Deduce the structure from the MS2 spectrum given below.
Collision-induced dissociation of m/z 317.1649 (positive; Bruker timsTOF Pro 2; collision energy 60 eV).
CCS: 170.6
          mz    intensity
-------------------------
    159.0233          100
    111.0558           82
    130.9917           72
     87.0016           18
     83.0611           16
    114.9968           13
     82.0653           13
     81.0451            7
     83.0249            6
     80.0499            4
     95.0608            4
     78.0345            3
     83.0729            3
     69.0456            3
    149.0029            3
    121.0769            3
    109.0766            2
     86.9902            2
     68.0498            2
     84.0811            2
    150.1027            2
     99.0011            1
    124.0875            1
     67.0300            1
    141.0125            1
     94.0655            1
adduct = [M+H]+
formula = C13H24N4O3S
smiles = S(=O)(=O)(c1ccnn1CC)N1CCC(OCCCN)CC1
name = 3-({1-[(1-ethyl-1H-pyrazol-5-yl)sulfonyl]piperidin-4-yl}oxy)propan-1-amine
